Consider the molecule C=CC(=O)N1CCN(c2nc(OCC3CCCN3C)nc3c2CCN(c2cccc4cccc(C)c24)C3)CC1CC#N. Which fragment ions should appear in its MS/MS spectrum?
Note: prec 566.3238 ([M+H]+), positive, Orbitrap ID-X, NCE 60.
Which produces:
- +++ (30-100%): 98.0961
- ++ (5-30%): 70.0648
